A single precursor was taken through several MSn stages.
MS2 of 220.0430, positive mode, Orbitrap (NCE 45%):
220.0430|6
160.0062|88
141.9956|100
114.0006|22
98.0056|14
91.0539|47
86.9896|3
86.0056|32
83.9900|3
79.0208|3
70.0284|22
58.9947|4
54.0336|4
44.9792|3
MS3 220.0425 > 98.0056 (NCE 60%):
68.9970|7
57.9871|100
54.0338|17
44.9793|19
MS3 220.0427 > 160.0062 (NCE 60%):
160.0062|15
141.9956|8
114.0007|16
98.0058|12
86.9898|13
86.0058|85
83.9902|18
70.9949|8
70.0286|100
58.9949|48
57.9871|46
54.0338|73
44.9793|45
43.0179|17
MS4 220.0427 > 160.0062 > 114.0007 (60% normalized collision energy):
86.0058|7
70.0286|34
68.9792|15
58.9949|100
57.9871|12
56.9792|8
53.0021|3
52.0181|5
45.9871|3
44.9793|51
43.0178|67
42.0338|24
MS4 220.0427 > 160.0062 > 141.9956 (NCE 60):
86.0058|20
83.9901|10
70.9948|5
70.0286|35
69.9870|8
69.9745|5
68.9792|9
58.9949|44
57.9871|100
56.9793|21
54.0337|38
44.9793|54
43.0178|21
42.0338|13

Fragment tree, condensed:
C11H10NO2S+ -(C7H6O2)-> C4H4NS+
ADDUCT	[M+H]+
FORMULA	C11H9NO2S
NAME	2-benzyl-1,3-thiazole-5-carboxylic acid
SMILES	O=C(O)c1cnc(Cc2ccccc2)s1
